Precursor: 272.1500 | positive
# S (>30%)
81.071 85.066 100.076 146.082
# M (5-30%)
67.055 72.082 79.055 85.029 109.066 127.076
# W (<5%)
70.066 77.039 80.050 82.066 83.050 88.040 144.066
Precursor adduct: [M+H]+. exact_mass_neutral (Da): 271.1420. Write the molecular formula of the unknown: C13H21NO5. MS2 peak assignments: 146.082 C6H12NO3+; 100.076 C5H10NO+; 85.066 C5H9O+. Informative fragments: 100.076 = methylene-morpholinium. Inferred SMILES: CC1CN(C(=O)CC2CCCCO2)CC(C(=O)O)O1. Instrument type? Bruker timsTOF Pro 2. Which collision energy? 40 eV. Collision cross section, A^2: 160.3.
